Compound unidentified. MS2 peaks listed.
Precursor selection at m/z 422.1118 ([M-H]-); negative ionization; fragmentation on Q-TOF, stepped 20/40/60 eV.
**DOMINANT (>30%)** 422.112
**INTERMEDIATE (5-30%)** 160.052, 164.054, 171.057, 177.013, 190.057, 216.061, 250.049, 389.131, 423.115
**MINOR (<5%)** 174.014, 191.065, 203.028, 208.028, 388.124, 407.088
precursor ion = C21H20N5OS2-
formula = C21H21N5OS2
groups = aniline nitrogen, thioether, benzene ring, thiophene, pyrimidine
smiles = CC1CCc2c(sc3nc(SC(C)c4nc5ccccc5c(=O)[nH]4)nc(N)c23)C1
